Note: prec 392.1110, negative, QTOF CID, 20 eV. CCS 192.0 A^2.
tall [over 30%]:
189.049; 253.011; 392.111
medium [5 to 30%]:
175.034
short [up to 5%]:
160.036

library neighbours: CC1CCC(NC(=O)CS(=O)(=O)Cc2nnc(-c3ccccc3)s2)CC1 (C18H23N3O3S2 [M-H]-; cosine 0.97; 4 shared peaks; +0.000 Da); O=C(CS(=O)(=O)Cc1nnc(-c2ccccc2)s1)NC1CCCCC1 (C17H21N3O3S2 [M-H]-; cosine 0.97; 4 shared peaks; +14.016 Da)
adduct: [M-H]-
formula: C18H23N3O3S2
fragments: 253.011 C10H9N2O2S2-, 175.034 C9H7N2S-
smiles: CC1CCCCC1NC(=O)CS(=O)(=O)Cc1nnc(-c2ccccc2)s1
